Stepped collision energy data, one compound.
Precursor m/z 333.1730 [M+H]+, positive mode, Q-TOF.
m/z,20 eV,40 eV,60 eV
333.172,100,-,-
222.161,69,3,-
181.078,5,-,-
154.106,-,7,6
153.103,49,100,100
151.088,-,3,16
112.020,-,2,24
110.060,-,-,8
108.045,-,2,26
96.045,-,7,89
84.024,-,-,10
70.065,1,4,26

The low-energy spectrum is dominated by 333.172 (C17H22FN4O2+), the high-energy spectrum by 153.103 (C8H13N2O+).
Major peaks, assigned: 222.161 C12H20N3O+, 153.103 C8H13N2O+, 112.020 C5H3FNO+, 96.045 C5H6NO+, 84.024 C4H3FN+, 70.065 C4H8N+. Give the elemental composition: C17H21FN4O2. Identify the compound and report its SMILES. CN(C)Cc1cc(OC2CCN(C(=O)c3cc(F)c[nH]3)C2)ccn1.
